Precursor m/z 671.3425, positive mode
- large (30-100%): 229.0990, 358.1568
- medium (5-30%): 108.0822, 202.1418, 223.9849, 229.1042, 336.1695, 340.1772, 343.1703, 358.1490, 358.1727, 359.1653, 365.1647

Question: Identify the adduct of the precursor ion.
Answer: [2M+H]+
Question: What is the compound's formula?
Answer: C17H25N3O2S
Question: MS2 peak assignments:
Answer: 229.0990 C10H17N2O2S+, 108.0822 C7H10N+
Question: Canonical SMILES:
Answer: c1ccc(NC2CCCC(C#N)C2)c(C)c1NS(=O)(=O)CCC
Question: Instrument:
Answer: Bruker timsTOF Pro 2
Question: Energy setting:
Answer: 60 eV
Question: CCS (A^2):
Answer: 248.7
